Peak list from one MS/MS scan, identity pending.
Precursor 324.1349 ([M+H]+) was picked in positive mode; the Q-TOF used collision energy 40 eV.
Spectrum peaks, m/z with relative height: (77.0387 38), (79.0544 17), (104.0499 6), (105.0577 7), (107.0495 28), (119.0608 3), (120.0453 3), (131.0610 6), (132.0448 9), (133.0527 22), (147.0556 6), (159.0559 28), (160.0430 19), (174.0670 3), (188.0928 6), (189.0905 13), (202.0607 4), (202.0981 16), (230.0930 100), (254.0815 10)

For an [M+H]+ ion, the uncharged species has mass 324.1349 - 1.0073 = 323.1276 Da.
There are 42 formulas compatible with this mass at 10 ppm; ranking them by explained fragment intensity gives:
C12H18N7O2P +5.1 ppm, 93%
C15H21N3O3S -8.5 ppm, 93%
C18H17N3O3 +2.0 ppm, 91%
Equal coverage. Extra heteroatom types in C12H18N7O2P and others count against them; C18H17N3O3 stands (+2.0 ppm, RDBE 12).
Reading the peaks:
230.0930 C12H12N3O2+, loss of C6H6O
202.0981 C11H12N3O+, loss of C7H6O2
159.0559 C9H7N2O+, loss of C9H11NO2
133.0527 C8H7NO+, loss of C10H11N2O2
132.0448 C8H6NO+, loss of C10H12N2O2
107.0495 C7H7O+, loss of C11H11N3O2
105.0577 C7H7N+, loss of C11H11N2O3
79.0544 C6H7+, loss of C12H11N3O3
77.0387 C6H5+, loss of C12H13N3O3; phenyl
Cleavage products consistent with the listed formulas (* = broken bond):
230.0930 *CC(=O)Nc1cccc(-c2nnc(CC)o2)c1
159.0559 *Cc1nnc(-c2cccc(*)c2)o1
133.0527 *CC(=O)Nc1cccc(*)c1
132.0448 *CC(=O)Nc1cccc(*)c1
Final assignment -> N-[3-(5-ethyl-1,3,4-oxadiazol-2-yl)phenyl]-2-phenoxyacetamide, C18H17N3O3, CCc1nnc(-c2cccc(NC(=O)COc3ccccc3)c2)o1
